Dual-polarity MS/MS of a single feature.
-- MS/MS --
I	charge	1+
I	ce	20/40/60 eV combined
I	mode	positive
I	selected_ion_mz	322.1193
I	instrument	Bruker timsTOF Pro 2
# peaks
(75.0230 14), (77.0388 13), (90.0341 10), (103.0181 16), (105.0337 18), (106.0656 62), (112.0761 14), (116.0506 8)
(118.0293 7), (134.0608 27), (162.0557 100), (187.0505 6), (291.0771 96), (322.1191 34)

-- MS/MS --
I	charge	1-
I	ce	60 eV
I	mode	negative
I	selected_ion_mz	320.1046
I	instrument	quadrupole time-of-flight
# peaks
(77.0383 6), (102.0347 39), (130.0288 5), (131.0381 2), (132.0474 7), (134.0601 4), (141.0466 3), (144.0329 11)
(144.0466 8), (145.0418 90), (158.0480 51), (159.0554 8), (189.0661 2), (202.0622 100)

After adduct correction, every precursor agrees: 321.1120 from 322.1193 as [M+H]+, 321.1119 from 320.1046 as [M-H]-.
What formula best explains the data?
C18H15N3O3
Main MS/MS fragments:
from the [M+H]+ precursor, 291.0771 C17H11N2O3+, 162.0557 C9H8NO2+, 134.0608 C8H8NO+, 106.0656 C7H8N+, 105.0337 C7H5O+
Structure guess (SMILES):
CNC(=O)c1cccc(C(=O)Nc2cc(-c3ccccc3)on2)c1
